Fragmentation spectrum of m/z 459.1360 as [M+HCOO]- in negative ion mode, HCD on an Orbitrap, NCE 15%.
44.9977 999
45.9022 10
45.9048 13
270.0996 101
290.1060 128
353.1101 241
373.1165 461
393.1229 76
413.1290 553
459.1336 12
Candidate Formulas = C17H20F6N2O3 (0.0 ppm), C17H21ClF2N6O2 (-1.1 ppm), C14H21F3N4O7 (+3.8 ppm), C24H24ClFO3 (-4.8 ppm); 95 CHNOPSFCl formulas within 5 ppm
Formula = C17H20F6N2O3
Groups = amide, secondary amine, benzene ring, piperidine, trifluoromethyl
Name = flecainide
Smiles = FC(F)(F)COc1ccc(OCC(F)(F)F)cc1C(=O)NCC1CCCCN1
